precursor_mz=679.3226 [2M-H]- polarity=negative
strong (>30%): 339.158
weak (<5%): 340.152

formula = C17H20N6O2
precursor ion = C34H39N12O4-
instrument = Bruker timsTOF Pro 2
collision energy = 20 eV
ccs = 252.4
